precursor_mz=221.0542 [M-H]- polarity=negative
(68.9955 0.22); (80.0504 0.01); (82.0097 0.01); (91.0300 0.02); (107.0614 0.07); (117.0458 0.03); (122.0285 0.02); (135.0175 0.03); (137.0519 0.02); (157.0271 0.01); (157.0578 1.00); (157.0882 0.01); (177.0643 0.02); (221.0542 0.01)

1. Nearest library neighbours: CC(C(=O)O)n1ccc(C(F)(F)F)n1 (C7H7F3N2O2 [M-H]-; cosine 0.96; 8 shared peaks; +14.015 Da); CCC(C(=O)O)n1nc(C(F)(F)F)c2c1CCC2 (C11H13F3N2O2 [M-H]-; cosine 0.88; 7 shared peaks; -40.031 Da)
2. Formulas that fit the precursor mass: C8H9F3N2O2 (-0.6 ppm), C13H12ClF (+1.4 ppm), C6H14N4OS2 (+2.6 ppm), C9H13F2O2P (-2.9 ppm), C10H13ClF2O (-3.7 ppm); 6 CHNOPSFCl formulas within 5 ppm
3. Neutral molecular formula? C8H9F3N2O2
4. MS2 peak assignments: 157.0578 C7H7F2N2-, 107.0614 C6H7N2-, 68.9955 CF3-
5. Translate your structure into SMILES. CCC(C(=O)O)n1ccc(C(F)(F)F)n1
6. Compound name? 2-[3-(trifluoromethyl)-1H-pyrazol-1-yl]butanoic acid
7. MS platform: Orbitrap ID-X
8. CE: NCE 30
